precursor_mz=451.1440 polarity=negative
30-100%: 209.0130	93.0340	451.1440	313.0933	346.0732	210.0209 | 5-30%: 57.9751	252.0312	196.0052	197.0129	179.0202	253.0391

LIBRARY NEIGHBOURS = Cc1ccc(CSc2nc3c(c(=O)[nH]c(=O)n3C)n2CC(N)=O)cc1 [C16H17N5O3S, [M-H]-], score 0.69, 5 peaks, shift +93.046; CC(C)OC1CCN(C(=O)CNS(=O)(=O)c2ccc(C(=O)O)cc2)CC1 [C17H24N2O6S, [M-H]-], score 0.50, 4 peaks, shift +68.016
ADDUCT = [M-H]-
CANDIDATE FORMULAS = C23H24N4O4S (-1.2 ppm), C17H27Cl2FN6O3 (+1.6 ppm), C23H30ClFN2S2 (-2.3 ppm), C19H31F2N2O2PS2 (-4.4 ppm), C17H27Cl2F5N4 (-4.5 ppm); 138 CHNOPSFCl formulas within 5 ppm
FORMULA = C23H24N4O4S
PRECURSOR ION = C23H23N4O4S-
SMILES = Cn1c(=O)[nH]c(=O)c2c1nc(SCCc1ccccc1)n2CC(O)COc1ccccc1
INSTRUMENT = Orbitrap ID-X
COLLISION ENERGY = merged NCE 20/30/60
